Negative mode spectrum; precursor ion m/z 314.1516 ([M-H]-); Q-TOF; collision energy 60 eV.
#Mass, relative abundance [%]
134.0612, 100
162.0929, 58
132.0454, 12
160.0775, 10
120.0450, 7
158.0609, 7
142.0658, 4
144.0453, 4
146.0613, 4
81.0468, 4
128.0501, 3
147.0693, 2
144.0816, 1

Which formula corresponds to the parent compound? C17H21N3O3
Any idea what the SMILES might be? CC1CCN(C(=O)COCc2ccnn2C)c2c(O)cccc21
